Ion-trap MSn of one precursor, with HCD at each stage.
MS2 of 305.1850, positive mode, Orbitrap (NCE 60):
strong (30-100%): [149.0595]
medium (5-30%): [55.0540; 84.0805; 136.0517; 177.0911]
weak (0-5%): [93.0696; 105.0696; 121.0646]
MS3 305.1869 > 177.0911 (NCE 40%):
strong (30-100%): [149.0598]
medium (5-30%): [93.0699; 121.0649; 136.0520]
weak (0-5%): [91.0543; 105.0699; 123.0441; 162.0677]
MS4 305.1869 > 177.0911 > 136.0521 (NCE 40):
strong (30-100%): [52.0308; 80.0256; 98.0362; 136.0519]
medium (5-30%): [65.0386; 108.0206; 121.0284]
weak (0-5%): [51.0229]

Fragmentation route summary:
C17H25N2O3+ -(C6H12N2O)-> C11H13O2+ -(C3H5)-> C8H8O2+
How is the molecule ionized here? [M+H]+
Empirical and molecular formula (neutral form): C17H24N2O3
What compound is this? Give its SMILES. CCC(NC(=O)C1CCCNC1)c1ccc2c(c1)OCCO2
